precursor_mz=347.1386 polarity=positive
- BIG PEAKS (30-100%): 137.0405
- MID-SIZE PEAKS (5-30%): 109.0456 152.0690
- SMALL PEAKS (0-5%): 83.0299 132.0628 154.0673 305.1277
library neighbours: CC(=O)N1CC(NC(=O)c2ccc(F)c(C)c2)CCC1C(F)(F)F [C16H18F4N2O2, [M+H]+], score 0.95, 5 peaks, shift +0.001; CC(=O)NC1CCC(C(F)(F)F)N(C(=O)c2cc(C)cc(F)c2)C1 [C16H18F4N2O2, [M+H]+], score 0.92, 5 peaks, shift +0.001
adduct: [M+H]+
formula: C16H18F4N2O2
smiles: CC(=O)N1CC(NC(=O)c2ccc(C)c(F)c2)CCC1C(F)(F)F
instrument: Bruker timsTOF Pro 2
collision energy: 40 eV
ccs: 174.2
